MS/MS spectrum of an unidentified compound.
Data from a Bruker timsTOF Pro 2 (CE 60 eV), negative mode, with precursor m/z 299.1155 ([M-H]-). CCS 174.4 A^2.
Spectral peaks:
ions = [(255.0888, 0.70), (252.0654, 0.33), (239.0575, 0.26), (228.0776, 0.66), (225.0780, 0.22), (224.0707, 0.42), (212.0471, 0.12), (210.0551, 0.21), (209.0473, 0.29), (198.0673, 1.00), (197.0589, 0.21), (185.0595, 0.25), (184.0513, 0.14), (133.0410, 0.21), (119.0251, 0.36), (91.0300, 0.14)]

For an [M-H]- ion, the uncharged species has mass 299.1155 + 1.0073 = 300.1228 Da.
37 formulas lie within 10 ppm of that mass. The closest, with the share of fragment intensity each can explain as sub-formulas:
C10H19F3N4OS -1.3 ppm, 80%
C15H16N4O3 +1.8 ppm, 100%
C13H21N2O4P -3.7 ppm, 92%
C10H17ClN8O +4.6 ppm, 94%
C9H17N8O2P +5.2 ppm, 96%
Looks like C15H16N4O3 is the answer: fragments fit, +1.8 ppm, RDBE 10.
Assigned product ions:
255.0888 C13H11N4O2-, loss of C2H4O
239.0575 C12H7N4O2-, loss of C3H8O
225.0780 C12H9N4O-, loss of C3H6O2
209.0473 C11H5N4O-, loss of C4H10O2
133.0410 C7H5N2O-, loss of C8H10N2O2
119.0251 C6H3N2O-, loss of C9H12N2O2
91.0300 C5H3N2-, loss of C10H12N2O3
The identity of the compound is COCc1nc(C)cc(Nc2ccc3c(c2)oc(=O)n3C)n1, formula C15H16N4O3.
